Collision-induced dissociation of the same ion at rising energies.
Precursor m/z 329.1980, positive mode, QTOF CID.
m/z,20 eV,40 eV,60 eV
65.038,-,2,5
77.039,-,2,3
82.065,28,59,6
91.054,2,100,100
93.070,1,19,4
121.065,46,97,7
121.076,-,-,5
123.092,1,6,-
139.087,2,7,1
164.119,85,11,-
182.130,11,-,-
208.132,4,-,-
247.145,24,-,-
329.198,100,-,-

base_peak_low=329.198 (C18H25N4O2+); base_peak_high=91.054 (C7H7+)
Q: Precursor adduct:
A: [M+H]+
Q: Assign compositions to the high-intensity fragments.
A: 247.145 C14H19N2O2+; 164.119 C9H14N3+; 121.065 C8H9O+; 93.070 C7H9+; 91.054 C7H7+; 82.065 C5H8N+
Q: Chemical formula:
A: C18H24N4O2
Q: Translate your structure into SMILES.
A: COc1ccccc1CNC(=O)C(C)N1CC(n2cc(C)cn2)C1
